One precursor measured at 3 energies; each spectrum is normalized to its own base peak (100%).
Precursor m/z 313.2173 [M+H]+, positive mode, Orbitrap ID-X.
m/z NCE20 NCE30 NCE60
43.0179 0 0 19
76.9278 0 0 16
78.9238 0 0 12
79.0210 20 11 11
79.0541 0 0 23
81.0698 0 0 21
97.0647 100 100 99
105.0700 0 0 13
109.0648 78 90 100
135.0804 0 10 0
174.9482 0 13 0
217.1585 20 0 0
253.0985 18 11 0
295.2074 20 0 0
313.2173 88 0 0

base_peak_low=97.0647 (C6H9O+); base_peak_high=109.0648 (C7H9O+)
formula	C21H28O2
class	Oxosteroids
smiles	CC(=O)C1=CCC2C3CCC4=CC(=O)CCC4(C)C3CCC12C
name	16-Dehydroprogesterone
